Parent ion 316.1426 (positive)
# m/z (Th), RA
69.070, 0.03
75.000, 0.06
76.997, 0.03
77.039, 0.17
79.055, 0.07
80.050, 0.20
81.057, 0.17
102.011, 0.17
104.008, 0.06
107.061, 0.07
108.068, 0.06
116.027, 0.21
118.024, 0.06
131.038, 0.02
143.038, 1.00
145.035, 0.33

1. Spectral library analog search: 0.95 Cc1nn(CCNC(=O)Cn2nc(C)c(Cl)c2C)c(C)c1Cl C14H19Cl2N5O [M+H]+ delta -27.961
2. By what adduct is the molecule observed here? [M+H]+
3. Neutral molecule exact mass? 315.1350
4. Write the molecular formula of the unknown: C14H22ClN3O3
5. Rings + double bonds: 5
6. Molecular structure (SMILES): COC(=O)C(NC(=O)Cn1nc(C)c(Cl)c1C)C(C)(C)C
7. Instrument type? Bruker timsTOF Pro 2
8. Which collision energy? 60 eV
9. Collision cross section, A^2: 176.6
